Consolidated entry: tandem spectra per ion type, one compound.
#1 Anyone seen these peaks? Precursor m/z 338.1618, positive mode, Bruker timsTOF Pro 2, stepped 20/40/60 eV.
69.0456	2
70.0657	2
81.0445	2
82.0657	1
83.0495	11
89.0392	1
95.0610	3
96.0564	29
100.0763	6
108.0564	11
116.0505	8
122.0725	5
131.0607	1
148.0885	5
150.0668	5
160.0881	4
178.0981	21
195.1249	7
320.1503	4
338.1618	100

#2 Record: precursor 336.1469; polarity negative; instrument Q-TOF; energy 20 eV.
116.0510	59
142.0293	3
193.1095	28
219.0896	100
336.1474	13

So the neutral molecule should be 337.1545 from 338.1618 as [M+H]+, 337.1542 from 336.1469 as [M-H]-.
1. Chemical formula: C18H19N5O2
2. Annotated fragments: from the [M+H]+ precursor, 178.0981 C9H12N3O+, 116.0505 C8H6N+, 108.0564 C5H6N3+, 96.0564 C4H6N3+, 83.0495 C5H7O+
3. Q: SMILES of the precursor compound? N#Cc1cccc(CC(=O)NC2CCOCC2Nc2ccncn2)c1
